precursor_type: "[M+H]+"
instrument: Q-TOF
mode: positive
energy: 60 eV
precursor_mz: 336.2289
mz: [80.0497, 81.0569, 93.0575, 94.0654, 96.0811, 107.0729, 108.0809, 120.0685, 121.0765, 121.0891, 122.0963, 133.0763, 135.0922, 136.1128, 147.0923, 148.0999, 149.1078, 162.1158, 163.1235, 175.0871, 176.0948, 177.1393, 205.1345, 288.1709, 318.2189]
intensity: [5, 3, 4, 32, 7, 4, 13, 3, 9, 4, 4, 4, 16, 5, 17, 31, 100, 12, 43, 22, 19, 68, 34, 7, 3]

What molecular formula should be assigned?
C18H29N3O3
Canonical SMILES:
CCC(C)c1nc(C)c(CC(=O)N2CCC(O)(CO)CC2)c(C)n1
